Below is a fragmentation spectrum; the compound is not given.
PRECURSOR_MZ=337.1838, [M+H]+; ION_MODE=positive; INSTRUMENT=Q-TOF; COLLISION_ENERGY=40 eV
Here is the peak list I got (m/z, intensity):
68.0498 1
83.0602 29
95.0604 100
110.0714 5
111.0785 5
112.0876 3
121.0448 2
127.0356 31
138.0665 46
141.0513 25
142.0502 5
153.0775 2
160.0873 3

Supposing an [M+H]+ ion, M works out to 337.1838 - 1.0073 = 336.1765 Da.
Elemental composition C17H22F2N4O (+1.1 ppm, RDBE 8), picked from 34 formulas within 10 ppm.
Consistent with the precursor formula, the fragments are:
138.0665 C6H8N3O+, loss of C11H15F2N
127.0356 C7H5F2+, loss of C10H18N4O
110.0714 C5H8N3+, loss of C12H15F2NO
95.0604 C5H7N2+, loss of C12H16F2N2O
83.0602 C4H7N2+, loss of C13H16F2N2O
Which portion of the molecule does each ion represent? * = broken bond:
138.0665 *C(=O)NCc1cnn(C)c1
127.0356 *C(*)c1ccc(F)cc1F
110.0714 *NCc1cnn(C)c1
95.0604 *Cc1cnn(C)c1
Candidate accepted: Cn1cc(CNC(=O)NC(c2ccc(F)cc2F)C(C)(C)C)cn1, C17H22F2N4O.
